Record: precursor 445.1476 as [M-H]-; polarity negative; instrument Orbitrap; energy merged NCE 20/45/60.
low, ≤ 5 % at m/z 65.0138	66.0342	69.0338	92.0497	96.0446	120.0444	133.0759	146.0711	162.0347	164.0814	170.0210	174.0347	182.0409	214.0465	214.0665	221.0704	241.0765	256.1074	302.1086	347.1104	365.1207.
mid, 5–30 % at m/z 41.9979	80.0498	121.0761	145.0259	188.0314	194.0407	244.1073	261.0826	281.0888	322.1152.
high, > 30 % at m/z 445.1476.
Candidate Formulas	C21H25F3O7 (-0.8 ppm), C16H28F6O5S (-2.9 ppm), C22H21F3N4O3 (-3.8 ppm), C21H16F2N10 (+4.8 ppm); 123 CHNOPSFCl formulas within 5 ppm
Formula	C22H21F3N4O3
Fragments	145.0259 C7H4F3-; 121.0761 C7H9N2-; 120.0444 C7H6NO-; 80.0498 C5H6N-; 41.9979 CNO-
Smiles	O=C(NCc1ccco1)c1cc(C2CCN(C(=O)c3cccc(C(F)(F)F)c3)CC2)[nH]n1
